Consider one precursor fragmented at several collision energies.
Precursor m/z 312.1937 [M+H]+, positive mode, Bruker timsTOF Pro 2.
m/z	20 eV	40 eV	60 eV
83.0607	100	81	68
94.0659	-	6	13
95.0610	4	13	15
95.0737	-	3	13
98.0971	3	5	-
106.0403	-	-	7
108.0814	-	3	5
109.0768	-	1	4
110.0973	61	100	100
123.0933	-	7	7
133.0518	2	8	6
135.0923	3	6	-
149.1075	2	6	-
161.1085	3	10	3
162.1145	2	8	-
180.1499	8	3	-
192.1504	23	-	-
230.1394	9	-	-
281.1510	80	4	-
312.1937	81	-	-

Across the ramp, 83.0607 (C4H7N2+) is the base peak at the low end and 110.0973 (C7H12N+) at the high end.
Q: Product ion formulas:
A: 281.1510 C15H17N6+, 192.1504 C11H18N3+, 161.1085 C10H13N2+, 110.0973 C7H12N+, 95.0737 C6H9N+, 95.0610 C5H7N2+, 94.0659 C6H8N+, 83.0607 C4H7N2+
Q: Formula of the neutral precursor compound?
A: C16H21N7
Q: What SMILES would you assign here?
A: CN1CCCC(CNc2cnc(C#N)cn2)C1c1cncn1C
Q: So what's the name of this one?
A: 5-({[(2R,3S)-1-methyl-2-(1-methyl-1H-imidazol-5-yl)piperidin-3-yl]methyl}amino)pyrazine-2-carbonitrile
